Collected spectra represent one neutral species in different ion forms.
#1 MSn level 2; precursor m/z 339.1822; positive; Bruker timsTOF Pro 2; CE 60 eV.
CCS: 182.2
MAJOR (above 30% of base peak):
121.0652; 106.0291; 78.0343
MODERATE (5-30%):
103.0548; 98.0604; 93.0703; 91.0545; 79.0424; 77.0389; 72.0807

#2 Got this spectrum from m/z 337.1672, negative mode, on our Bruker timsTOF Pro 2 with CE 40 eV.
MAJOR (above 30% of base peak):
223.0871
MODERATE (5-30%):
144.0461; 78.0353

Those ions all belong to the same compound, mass 338.1749 from 339.1822 as [M+H]+, 338.1745 from 337.1672 as [M-H]-.
FORMULA	C19H22N4O2
FRAGMENTS	from the [M+H]+ precursor, 106.0291 C6H4NO+, 103.0548 C8H7+, 91.0545 C7H7+, 78.0343 C5H4N+, 77.0389 C6H5+
SMILES	CC(NC(=O)N1CCCC1)c1ccc(NC(=O)c2ccncc2)cc1
NAME	N-(4-{1-[(pyrrolidine-1-carbonyl)amino]ethyl}phenyl)pyridine-4-carboxamide
